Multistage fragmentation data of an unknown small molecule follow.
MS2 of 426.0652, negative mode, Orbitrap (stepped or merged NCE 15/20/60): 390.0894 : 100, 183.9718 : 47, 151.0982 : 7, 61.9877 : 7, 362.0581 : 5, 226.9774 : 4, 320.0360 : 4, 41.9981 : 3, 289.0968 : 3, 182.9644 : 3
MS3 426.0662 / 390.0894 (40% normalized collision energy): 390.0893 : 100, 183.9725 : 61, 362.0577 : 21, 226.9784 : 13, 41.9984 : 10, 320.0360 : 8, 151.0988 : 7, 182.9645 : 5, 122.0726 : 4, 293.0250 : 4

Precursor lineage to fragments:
C18H19Cl3N5O-, minus ClH gives C18H18Cl2N5O-
ADDUCT: [M+Cl]-
FORMULA: C18H19Cl2N5O
SMILES: CCn1cnnc1C1CCN(C(=O)c2cc3c(Cl)c(Cl)ccc3[nH]2)CC1
